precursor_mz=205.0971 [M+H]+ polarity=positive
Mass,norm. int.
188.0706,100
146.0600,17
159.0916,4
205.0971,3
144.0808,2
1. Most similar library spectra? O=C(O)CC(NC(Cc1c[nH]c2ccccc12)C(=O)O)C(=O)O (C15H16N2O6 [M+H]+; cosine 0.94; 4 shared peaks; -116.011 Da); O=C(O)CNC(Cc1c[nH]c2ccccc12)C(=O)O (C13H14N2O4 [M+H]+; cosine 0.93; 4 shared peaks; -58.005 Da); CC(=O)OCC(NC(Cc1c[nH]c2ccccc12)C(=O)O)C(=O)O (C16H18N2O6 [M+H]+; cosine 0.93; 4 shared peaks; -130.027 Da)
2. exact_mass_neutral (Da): 204.0899
3. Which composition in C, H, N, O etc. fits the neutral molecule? C11H12N2O2
4. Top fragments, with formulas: 188.0706 C11H10NO2+; 159.0916 C10H11N2+
5. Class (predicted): Indolyl carboxylic acids and derivatives
6. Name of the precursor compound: D-Tryptophan
7. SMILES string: NC(Cc1c[nH]c2ccccc12)C(=O)O
8. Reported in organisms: Atractylodes lancea, Solanum lycopersicum and 30 more
9. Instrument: Orbitrap ID-X
10. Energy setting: NCE 15%
